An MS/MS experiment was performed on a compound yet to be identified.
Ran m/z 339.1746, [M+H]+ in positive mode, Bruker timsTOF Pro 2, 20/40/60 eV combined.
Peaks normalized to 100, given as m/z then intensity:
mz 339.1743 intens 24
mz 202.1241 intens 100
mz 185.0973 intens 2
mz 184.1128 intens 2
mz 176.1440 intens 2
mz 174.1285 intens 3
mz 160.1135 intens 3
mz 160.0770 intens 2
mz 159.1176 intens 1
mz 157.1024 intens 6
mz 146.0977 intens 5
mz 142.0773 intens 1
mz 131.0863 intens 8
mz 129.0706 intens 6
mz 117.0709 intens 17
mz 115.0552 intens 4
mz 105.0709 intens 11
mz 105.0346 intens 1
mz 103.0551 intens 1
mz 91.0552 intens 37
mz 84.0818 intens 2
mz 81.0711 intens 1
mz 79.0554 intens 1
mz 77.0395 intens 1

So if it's [M+H]+, the molecule itself is 339.1746 - 1.0073 = 338.1673 Da.
Accurate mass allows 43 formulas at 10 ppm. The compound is C17H26N2O3S (+2.7 ppm, 6 rings plus double bonds).
Product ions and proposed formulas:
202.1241 C13H16NO+, loss of C4H11NO2S
157.1024 C12H13+, loss of C5H14N2O3S
146.0977 C10H12N+, loss of C7H15NO3S
131.0863 C10H11+, loss of C7H16N2O3S
129.0706 C10H9+, loss of C7H18N2O3S
117.0709 C9H9+, loss of C8H18N2O3S
115.0552 C9H7+, loss of C8H20N2O3S
105.0709 C8H9+, loss of C9H18N2O3S
91.0552 C7H7+, loss of C10H20N2O3S; benzyl/tropylium
The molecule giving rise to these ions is CCS(=O)(=O)CCNC(=O)N1CCCC(c2ccccc2)CC1 (C17H26N2O3S).
